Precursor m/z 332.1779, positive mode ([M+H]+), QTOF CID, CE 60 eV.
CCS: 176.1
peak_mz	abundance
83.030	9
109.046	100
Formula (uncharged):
C18H22FN3O2
Which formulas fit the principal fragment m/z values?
109.046 C7H6F+
Report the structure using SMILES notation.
Cc1noc(C)c1CNC(=O)N(Cc1ccccc1F)C1CCC1
